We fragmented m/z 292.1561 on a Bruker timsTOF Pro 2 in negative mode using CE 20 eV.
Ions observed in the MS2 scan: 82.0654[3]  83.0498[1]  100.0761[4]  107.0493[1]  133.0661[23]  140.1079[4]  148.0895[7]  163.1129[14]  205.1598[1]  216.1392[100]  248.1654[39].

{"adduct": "[M-H]-", "formula": "C16H23NO4", "smiles": "COc1ccccc1C(C)(C)NC(=O)C(C(=O)O)C(C)C"}
